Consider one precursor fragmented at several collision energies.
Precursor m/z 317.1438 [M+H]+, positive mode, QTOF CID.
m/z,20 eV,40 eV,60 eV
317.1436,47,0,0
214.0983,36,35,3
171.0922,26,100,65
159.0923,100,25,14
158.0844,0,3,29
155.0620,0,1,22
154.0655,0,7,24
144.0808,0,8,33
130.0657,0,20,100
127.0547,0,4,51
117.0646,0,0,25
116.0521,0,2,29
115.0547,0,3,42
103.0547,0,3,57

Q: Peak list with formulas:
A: 214.0983 C12H12N3O+; 171.0922 C11H11N2+; 159.0923 C10H11N2+; 158.0844 C10H10N2+; 155.0620 C10H7N2+; 154.0655 C11H8N+
Q: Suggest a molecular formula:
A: C16H20N4OS
Q: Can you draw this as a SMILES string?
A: Cn1cc(CNC(=O)N2CCSCC2)c(-c2ccccc2)n1
Q: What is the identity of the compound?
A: N-[(1-methyl-3-phenyl-1H-pyrazol-4-yl)methyl]thiomorpholine-4-carboxamide
